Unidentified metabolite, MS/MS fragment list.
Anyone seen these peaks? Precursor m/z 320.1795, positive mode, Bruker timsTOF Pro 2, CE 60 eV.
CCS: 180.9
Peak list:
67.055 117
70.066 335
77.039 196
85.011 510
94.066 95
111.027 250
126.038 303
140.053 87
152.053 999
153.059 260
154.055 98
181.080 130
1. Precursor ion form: [M+H]+
2. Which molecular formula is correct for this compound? C17H25N3OS
3. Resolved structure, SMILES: Cc1nc2c(s1)C(N(C)C(=O)NC(C1CC1)C1CC1)CCC2
